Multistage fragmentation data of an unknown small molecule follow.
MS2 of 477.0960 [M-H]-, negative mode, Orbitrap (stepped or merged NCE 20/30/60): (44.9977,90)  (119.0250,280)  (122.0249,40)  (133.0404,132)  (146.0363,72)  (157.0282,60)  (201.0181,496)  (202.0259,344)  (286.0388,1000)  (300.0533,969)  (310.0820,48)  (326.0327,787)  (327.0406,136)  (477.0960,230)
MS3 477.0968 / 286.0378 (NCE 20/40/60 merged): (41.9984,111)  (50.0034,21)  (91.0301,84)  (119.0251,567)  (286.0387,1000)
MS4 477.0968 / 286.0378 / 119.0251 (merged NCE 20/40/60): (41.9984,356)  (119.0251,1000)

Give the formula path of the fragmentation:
C24H18ClN4O5-, minus C10H9NO3 gives C14H9ClN3O2-
FORMULA: C24H19ClN4O5
SMILES: O=C(Cn1c(=O)n(Cc2ccc(Cl)cc2)c(=O)c2ncccc21)Nc1ccc2c(c1)OCCO2
